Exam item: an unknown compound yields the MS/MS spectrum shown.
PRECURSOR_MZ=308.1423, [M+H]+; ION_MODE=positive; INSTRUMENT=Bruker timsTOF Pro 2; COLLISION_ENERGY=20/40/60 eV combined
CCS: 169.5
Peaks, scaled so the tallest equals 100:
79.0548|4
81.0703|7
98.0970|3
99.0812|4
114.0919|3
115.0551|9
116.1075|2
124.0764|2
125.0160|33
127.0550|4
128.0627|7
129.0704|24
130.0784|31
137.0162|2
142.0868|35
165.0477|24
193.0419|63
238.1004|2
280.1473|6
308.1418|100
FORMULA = C17H22ClNO2
GROUPS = amide; alcohol; benzene ring; piperidine; aryl chloride
SMILES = O=C(N1CCC(CO)CC1)C1(Cc2cccc(Cl)c2)CC1
